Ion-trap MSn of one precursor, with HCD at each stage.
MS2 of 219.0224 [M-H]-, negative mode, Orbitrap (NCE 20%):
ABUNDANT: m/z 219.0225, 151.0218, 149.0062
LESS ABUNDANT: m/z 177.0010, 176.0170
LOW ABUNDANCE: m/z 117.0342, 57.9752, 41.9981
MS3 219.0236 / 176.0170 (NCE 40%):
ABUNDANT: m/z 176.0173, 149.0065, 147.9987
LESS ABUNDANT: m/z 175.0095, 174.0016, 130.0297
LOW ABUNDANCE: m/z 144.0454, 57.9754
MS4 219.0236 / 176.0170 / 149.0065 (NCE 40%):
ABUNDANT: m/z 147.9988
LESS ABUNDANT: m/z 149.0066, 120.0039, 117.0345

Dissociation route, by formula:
C10H7N2O2S-, minus CHNO gives C9H6NOS-, minus CHN gives C8H5OS-
1. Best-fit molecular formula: C10H8N2O2S
2. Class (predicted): 1-hydroxy-2-unsubstituted benzenoids
3. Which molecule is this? Z-5-(4-Hydroxybenzylidene)-2-imino-1,3-thiazolidin-4-one
4. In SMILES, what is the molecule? NC1=NC(=O)C(=Cc2ccc(O)cc2)S1
